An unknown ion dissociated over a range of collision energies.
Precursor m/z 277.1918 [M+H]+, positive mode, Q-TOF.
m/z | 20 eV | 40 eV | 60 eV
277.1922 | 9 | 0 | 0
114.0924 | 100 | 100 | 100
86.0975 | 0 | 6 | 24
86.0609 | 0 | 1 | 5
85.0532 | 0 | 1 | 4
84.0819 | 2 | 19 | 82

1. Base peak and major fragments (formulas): 114.0924 C6H12NO+, 86.0975 C5H12N+, 84.0819 C5H10N+
2. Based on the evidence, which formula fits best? C16H24N2O2
3. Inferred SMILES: C1OCCN(CC)C1C(=O)Nc1ccc(C)c(CC)c1
